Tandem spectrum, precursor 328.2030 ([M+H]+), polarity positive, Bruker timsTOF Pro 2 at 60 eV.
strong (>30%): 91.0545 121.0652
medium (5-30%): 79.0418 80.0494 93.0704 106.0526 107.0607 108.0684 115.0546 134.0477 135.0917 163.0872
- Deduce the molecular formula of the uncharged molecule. C19H25N3O2
- Top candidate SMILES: CCC(NC(=O)NC(C)(C)c1ccccc1OC)c1ccncc1
